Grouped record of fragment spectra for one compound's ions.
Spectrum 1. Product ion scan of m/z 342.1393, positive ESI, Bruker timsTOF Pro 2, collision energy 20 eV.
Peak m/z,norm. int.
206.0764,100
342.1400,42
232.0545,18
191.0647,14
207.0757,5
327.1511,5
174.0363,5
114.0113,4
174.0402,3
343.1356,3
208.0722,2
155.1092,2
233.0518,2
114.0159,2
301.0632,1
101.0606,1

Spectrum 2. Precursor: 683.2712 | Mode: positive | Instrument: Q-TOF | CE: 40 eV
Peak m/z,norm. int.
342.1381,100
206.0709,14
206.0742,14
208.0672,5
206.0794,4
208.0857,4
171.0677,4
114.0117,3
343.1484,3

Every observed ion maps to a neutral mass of 341.1320 from 342.1393 as [M+H]+; 341.1320 from 683.2712 as [2M+H]+.
What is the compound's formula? C17H19N5OS
Q: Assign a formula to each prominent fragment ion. from the [2M+H]+ precursor, 342.1381 C17H20N5OS+, 206.0742 C10H12N3S+, 114.0117 C3H4N3S+
Which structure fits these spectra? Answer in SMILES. Cc1ccc(Cc2nnc(NC(=O)NC3CCCC3C#N)s2)cc1
